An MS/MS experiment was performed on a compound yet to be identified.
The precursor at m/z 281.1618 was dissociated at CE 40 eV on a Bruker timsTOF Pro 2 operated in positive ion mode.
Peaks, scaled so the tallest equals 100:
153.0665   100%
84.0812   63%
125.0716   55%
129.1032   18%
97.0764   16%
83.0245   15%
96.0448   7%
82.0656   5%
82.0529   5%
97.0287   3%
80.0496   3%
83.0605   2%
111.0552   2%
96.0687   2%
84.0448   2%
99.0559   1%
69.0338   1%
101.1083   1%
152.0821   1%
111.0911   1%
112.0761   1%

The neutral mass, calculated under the [M+H]+ assumption, is 281.1618 - 1.0073 = 280.1545 Da.
There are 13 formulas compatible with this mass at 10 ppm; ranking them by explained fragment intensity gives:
C13H20N4O3 +3.5 ppm, 100%
C8H18F2N8O -9.4 ppm, 100%
C8H21ClN8O +6.6 ppm, 73%
C10H21FN4O4 -0.6 ppm, 39%
Result: C13H20N4O3 (+3.5 ppm, RDBE 6). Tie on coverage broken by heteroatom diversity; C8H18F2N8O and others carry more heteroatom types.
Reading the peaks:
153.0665 C7H9N2O2+, loss of C6H12N2O
129.1032 C6H13N2O+, loss of C7H8N2O2
125.0716 C6H9N2O+, loss of C7H12N2O2
97.0764 C5H9N2+, loss of C8H12N2O3
96.0448 C5H6NO+, loss of C8H15N3O2
84.0812 C5H10N+, loss of C8H11N3O3
83.0245 C3H3N2O+, loss of C10H18N2O2
Possible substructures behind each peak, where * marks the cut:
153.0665 *C(=O)CCCc1nc(C)no1
129.1032 *NC1CCCCNC1=O
125.0716 *CCCc1nc(C)no1
96.0448 *CCCCNC(*)=O
Spectrum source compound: Cc1noc(CCCC(=O)NC2CCCCNC2=O)n1, C13H20N4O3.
